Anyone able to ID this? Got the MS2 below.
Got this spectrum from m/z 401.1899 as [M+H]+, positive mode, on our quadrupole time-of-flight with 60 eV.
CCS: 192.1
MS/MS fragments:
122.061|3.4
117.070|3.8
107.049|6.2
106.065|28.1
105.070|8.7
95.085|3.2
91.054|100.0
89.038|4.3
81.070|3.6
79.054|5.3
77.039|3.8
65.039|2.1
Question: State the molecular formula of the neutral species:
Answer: C22H28N2O3S
Question: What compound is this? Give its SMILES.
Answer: O=S(=O)(NCC1(c2ccccc2)CCCCC1)c1ccc(CNC(C)=O)cc1
